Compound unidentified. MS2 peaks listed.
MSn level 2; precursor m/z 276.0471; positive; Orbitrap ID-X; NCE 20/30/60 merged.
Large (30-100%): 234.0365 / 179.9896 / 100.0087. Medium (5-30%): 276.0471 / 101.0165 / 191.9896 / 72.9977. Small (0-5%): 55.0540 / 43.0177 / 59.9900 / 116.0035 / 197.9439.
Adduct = [M+H]+
Neutral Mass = 275.0398
Precursor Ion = C9H14N3O3S2+
Fragments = 234.0365 C7H12N3O2S2+, 179.9896 C3H6N3O2S2+, 100.0087 C3H4N2S+
Neutral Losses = C2H2O (ketene) to 234.0365
Formula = C9H13N3O3S2
Rdbe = 5
Groups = amide, sulfonamide, thiazole
Smiles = CC(=O)Nc1ncc(S(=O)(=O)NCC2CC2)s1
